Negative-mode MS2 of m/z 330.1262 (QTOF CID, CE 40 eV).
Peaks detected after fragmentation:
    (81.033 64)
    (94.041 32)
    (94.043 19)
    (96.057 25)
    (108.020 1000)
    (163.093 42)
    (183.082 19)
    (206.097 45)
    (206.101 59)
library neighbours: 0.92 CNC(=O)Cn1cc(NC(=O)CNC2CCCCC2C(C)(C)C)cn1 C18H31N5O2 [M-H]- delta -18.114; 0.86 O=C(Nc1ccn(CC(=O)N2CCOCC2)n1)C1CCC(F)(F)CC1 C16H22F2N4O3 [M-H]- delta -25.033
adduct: [M-H]-
neutral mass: 331.1332
formula: C17H18FN3O3
precursor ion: C17H17FN3O3-
smiles: CC1(C)CC1(C(=O)Nc1ccn(CC(=O)O)n1)c1ccc(F)cc1
